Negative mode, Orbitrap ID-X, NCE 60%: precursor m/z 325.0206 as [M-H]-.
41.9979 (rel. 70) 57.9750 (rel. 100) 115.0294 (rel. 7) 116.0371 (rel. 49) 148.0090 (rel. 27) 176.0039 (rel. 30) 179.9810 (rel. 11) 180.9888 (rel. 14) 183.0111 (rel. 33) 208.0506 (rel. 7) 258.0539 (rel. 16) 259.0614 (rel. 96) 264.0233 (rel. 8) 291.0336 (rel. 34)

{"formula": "C15H10N4OS2", "smiles": "O=c1nc(SCc2cccc3nsnc23)[nH]c2ccccc12"}
